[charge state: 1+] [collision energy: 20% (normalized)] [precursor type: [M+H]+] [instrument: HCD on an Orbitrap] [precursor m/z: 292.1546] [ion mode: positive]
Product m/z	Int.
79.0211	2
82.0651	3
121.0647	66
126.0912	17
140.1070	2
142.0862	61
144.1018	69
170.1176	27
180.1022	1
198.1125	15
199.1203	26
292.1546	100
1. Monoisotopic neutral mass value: 291.1471
2. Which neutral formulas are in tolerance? C16H21NO4 (+0.9 ppm), C9H21N7O2S (-1.4 ppm), C14H23F2NOS (+1.7 ppm), C13H22FNO5 (-3.0 ppm), C9H18F5N5 (-3.1 ppm); 8 CHNOPSFCl formulas within 5 ppm
3. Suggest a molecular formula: C16H21NO4
4. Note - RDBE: 7
5. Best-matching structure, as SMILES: C(=O)(C(C)Oc1ccccc1)N1CCC(CC(=O)O)CC1
